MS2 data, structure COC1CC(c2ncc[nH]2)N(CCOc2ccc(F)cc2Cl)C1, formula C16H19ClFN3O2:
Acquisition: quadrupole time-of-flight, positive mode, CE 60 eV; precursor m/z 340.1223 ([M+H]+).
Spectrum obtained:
intense: 80.050 94.066 [C6H8N+] 96.081 [C6H10N+]
moderate: 68.050 [C4H6N+] 71.049 [C4H7O+] 77.039 [C6H5+] 78.034 [C5H4N+] 82.065 [C5H8N+] 84.045 [C4H6NO+] 93.058 [C6H7N+] 109.045 [C7H6F+] 138.048 240.059 [C12H12ClFNO+]
faint: 99.068 [C5H9NO+]
